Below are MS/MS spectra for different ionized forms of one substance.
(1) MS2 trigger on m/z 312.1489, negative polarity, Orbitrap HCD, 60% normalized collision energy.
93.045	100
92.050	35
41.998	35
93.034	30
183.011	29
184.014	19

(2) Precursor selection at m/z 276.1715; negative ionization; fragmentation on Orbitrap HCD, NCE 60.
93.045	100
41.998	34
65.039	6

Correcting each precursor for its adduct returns 277.1795 from 312.1489 as [M+Cl]-, 277.1788 from 276.1715 as [M-H]-.
FORMULA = C15H23N3O2
FRAGMENTS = from the [M-H]- precursor, 93.045 C5H5N2-; 65.039 C5H5-; 41.998 CNO-
SMILES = Cc1nnccc1C(=O)NC1(CO)CCCCCCC1
